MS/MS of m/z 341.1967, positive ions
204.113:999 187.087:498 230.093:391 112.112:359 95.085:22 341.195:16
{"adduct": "[M+H]+", "neutral_mass": "340.1899", "candidate_formulas": "C15H29FO7 (-0.9 ppm), C19H24N4O2 (-1.5 ppm), C12H21FN10O (+3.1 ppm), C13H30Cl2N6 (-4.3 ppm), C13H29ClN4O4 (+5.0 ppm); 20 CHNOPSFCl formulas within 5 ppm", "formula": "C19H24N4O2", "precursor_ion": "C19H25N4O2+", "fragments": "230.093 C12H12N3O2+, 204.113 C11H14N3O+, 187.087 C11H11N2O+, 112.112 C7H14N+", "smiles": "CC(Cn1ncc2ccccc2c1=O)NC(=O)NC1CC2CCC1C2", "instrument": "Orbitrap ID-X", "collision_energy": "20% (normalized)"}
